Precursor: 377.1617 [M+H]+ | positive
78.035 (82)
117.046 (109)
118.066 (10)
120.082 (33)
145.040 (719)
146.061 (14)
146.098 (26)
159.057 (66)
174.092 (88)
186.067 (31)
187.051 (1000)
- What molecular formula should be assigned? C21H20N4O3
- Top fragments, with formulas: 187.051 C10H7N2O2+; 145.040 C8H5N2O+; 117.046 C7H5N2+
- What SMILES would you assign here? o1nc(-c2ccccn2)c(C(=O)NC2CCN(c3ccc(C)cc3)C2=O)c1C
- MS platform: Bruker timsTOF Pro 2
- CE: 40 eV
- Collision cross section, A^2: 193.2
